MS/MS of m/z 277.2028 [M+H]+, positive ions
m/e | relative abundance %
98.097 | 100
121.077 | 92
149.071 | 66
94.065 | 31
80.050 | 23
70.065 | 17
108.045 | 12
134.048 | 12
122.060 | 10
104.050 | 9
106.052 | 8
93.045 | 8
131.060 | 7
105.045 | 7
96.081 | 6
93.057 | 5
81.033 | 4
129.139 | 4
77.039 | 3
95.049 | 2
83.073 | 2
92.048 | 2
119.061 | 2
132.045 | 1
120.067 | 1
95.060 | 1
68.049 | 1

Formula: C15H24N4O
Proposed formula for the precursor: C15H25N4O+
Give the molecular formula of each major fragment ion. 149.071 C8H9N2O+, 134.048 C7H6N2O+, 121.077 C7H9N2+, 108.045 C6H6NO+, 98.097 C6H12N+, 94.065 C6H8N+, 80.050 C5H6N+, 70.065 C4H8N+
Which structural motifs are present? amide; tertiary amine; piperidine; pyrazole
Structure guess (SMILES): N1(C)CCC(N(C)C(=O)C2CC2c2cnn(C)c2)CC1
Putative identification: (1R,2R)-N-methyl-2-(1-methyl-1H-pyrazol-4-yl)-N-(1-methylpiperidin-4-yl)cyclopropane-1-carboxamide
Which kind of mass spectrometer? Bruker timsTOF Pro 2
Which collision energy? 40 eV
CCS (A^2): 172.7
